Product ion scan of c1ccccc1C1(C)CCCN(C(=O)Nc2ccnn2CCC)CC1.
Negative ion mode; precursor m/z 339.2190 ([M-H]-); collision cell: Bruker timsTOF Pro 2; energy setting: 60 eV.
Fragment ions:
Large [> 30 %]: 82.041 107.012 108.020 120.020 | Medium [5–30 %]: 77.040 | Small [≤ 5 %]: 81.034 121.028 124.087 150.067
